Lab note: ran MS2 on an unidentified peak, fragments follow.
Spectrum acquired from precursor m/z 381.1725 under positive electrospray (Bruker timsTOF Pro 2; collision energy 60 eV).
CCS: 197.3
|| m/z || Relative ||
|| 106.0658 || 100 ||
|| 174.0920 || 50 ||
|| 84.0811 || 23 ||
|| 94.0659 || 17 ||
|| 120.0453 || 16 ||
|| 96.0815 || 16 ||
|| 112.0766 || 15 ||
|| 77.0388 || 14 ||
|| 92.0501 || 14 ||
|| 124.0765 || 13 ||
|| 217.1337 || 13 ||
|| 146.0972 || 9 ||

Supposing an [M+H]+ ion, M works out to 381.1725 - 1.0073 = 380.1652 Da.
Taking C21H21FN4O2 from the 96 candidates at 10 ppm (+1.0 ppm error, RDBE 13).
Going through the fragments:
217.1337 C13H17N2O+, loss of C8H5FN2O
112.0766 C6H10NO+, loss of C15H12FN3O
96.0815 C6H10N+, loss of C15H12FN3O2
84.0811 C5H10N+, loss of C16H12FN3O2; tetrahydropyridinium (piperidine type)
77.0388 C6H5+, loss of C15H17FN4O2; phenyl
Observed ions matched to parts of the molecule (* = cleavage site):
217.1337 *CN1CCCC(C(=O)Nc2ccccc2)C1
112.0766 *C(=O)C1CCCN(*)C1
96.0815 *CN1CCCC(*)C1
84.0811 *C1CCCN(*)C1
The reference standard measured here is 1-{[3-(4-fluorophenyl)-1,2,4-oxadiazol-5-yl]methyl}-N-phenylpiperidine-3-carboxamide, C21H21FN4O2, O=C(Nc1ccccc1)C1CCCN(Cc2nc(-c3ccc(F)cc3)no2)C1.
